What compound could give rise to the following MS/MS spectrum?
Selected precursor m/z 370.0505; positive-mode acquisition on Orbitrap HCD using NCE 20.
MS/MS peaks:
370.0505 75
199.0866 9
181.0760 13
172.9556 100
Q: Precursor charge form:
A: [M+H]+
Q: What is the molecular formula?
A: C19H13Cl2N3O
Q: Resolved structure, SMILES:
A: O=C(NN=C(c1ccccc1)c1cccnc1)c1ccc(Cl)cc1Cl
